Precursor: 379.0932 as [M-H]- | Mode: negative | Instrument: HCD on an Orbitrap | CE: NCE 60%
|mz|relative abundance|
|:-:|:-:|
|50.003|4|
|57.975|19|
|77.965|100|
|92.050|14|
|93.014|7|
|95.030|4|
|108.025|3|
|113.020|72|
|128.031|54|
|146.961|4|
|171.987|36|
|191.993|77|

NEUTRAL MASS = 380.1006
PRECURSOR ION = C18H17F2N2O3S-
FRAGMENTS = 113.020 C6H3F2-; 77.965 NO2S-; 57.975 CNS-
FORMULA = C18H18F2N2O3S
RDBE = 10
GROUPS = amide; sulfonamide; benzene ring; piperidine; aryl fluoride
SMILES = O=C(Nc1ccccc1)C1CCN(S(=O)(=O)c2cccc(F)c2F)CC1
